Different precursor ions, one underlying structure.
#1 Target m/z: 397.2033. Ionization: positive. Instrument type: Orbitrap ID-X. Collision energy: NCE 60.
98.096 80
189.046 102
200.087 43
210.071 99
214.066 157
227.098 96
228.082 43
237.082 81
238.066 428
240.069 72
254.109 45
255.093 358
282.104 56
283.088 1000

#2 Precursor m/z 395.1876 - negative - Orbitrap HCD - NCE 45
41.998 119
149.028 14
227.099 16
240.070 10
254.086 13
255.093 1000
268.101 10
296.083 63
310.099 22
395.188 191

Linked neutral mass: 396.1960 from 397.2033 as [M+H]+, 396.1949 from 395.1876 as [M-H]-
Formula	C22H25FN4O2
Fragments	from the [M+H]+ precursor, 283.088 C16H12FN2O2+; 255.093 C15H12FN2O+; 238.066 C15H9FNO+; 227.098 C14H12FN2+; 210.071 C14H9FN+
Smiles	c1(C=C2C(=O)Nc3ccc(F)cc32)[nH]c(C)c(C(=O)NCCN2CCCC2)c1C
Name	Toceranib
